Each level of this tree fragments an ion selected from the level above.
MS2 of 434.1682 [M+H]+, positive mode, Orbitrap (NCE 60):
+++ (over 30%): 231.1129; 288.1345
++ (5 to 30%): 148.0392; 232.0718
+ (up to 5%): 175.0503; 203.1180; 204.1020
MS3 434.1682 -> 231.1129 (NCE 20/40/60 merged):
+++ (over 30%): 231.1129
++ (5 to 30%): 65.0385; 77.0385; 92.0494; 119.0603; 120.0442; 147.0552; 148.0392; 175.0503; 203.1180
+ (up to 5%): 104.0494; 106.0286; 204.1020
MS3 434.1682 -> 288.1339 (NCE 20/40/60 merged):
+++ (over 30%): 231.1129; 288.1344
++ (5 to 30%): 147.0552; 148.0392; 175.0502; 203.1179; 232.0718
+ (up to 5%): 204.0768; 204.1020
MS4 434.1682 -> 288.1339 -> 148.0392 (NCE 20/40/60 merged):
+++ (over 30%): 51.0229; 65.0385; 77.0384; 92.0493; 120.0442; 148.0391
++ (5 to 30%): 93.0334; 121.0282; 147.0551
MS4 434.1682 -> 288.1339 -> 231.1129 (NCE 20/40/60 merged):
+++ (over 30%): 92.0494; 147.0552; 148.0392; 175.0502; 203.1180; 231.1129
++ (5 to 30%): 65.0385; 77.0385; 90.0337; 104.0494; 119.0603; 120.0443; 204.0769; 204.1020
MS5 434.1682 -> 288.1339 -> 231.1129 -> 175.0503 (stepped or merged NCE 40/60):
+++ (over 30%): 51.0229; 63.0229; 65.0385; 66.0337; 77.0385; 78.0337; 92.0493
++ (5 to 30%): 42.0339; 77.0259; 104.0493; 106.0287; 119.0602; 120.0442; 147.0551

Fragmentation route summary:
C22H23F3N3O3+ -(C9H8F3NO)-> C13H15N2O2+
C22H23F3N3O3+ -(C7H5F3)-> C15H18N3O3+ -(C2H3NO)-> C13H15N2O2+ -(C4H8)-> C9H7N2O2+
Formula: C22H22F3N3O3
Smiles: Cn1c2c(c(=O)n(C)c1=O)C(c1ccc(C(F)(F)F)cc1)C1=C(CC(C)(C)CC1=O)N2
